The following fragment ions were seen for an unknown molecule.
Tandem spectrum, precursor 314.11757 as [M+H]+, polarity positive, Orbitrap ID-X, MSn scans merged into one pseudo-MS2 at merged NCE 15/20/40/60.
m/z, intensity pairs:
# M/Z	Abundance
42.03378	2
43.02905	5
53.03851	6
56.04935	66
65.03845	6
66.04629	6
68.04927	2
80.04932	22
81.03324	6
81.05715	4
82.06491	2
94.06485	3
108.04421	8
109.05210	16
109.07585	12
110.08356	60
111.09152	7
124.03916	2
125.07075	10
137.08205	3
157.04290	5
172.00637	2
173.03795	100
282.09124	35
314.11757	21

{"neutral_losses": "CH4O (methanol) to 282.09124", "formula": "C13H19N3O4S", "smiles": "c1(S(=O)(=O)NCC(OC)c2ccco2)c(C)nn(C)c1C"}
